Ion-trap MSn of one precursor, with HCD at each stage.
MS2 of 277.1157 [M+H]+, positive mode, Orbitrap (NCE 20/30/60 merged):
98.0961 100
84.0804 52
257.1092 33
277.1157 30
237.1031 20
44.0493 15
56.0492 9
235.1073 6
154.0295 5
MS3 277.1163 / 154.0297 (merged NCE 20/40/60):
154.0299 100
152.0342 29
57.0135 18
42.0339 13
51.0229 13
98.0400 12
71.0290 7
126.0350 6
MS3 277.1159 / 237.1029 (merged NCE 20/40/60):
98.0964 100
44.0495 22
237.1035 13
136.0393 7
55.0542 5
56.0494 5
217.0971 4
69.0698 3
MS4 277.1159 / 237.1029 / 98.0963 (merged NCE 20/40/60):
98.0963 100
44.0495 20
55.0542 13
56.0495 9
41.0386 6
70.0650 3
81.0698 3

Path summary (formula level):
C12H16F3N2O2+, minus C5H11F2N gives C7H5FNO2+
C12H16F3N2O2+, minus F2H2 gives C12H14FN2O2+, minus C6H2FNO2 gives C6H12N+
Neutral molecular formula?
C12H15F3N2O2
Proposed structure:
O=C(O)c1cn(CC2CCCCN2)cc1C(F)(F)F
